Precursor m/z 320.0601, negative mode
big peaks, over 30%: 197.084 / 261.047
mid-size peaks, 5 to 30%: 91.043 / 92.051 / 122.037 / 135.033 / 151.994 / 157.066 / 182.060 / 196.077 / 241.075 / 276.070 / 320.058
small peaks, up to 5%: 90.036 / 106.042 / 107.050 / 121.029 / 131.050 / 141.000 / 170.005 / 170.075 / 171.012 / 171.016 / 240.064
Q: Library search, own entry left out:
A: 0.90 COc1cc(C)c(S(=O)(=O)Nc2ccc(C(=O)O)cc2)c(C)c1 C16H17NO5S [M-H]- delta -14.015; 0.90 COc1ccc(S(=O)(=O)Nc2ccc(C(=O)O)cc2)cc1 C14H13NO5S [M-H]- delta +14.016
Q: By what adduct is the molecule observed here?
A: [M-H]-
Q: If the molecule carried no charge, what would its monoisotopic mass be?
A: 321.0671
Q: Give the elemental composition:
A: C15H15NO5S
Q: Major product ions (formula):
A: 276.070 C14H14NO3S-; 261.047 C13H11NO3S-; 151.994 C7H4O2S-; 135.033 C7H5NO2-; 122.037 C7H6O2-
Q: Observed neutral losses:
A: CO2 (carbon dioxide) to 276.070
Q: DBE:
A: 9
Q: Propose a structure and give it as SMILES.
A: COc1ccc(S(=O)(=O)Nc2ccc(C(=O)O)cc2)c(C)c1
Q: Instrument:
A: Bruker timsTOF Pro 2
Q: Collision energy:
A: 40 eV
Q: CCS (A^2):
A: 173.5
